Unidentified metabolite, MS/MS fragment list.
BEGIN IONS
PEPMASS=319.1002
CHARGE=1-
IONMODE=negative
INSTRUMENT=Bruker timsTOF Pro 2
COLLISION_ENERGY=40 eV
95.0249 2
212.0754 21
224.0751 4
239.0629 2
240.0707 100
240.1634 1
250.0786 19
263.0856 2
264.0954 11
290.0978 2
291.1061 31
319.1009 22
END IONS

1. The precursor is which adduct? [M-H]-
2. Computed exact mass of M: 320.1073
3. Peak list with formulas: 291.1061 C17H12FN4-; 240.0707 C14H9FN2O-; 224.0751 C14H9FN2-; 212.0754 C13H9FN2-
4. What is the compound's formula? C18H13FN4O
5. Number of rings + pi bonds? 14
6. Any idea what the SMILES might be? Cc1cc(F)c2[nH]c(-c3ccc(Oc4cnccn4)cc3)nc2c1
